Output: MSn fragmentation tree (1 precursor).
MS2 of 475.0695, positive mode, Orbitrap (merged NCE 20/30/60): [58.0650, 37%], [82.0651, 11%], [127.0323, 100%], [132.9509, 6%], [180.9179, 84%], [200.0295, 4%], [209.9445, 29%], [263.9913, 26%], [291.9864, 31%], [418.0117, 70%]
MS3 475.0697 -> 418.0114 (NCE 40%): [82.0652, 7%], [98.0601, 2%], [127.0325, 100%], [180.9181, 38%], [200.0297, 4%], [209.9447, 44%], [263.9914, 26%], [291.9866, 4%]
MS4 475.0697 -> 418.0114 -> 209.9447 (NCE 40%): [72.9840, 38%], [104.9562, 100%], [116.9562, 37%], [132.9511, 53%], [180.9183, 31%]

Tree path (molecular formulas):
C18H24ClN4O3S3+ -(C3H7N)-> C15H17ClN3O3S3+ -(C10H12N2OS)-> C5H5ClNO2S2+
{"adduct": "[M+H]+", "formula": "C18H23ClN4O3S3", "class": "Organoheterocyclic compounds > Piperidines > Piperidinecarboxylic acids and derivatives", "smiles": "CCN1CCc2nc(NC(=O)C3CCN(S(=O)(=O)c4ccc(Cl)s4)CC3)sc2C1"}
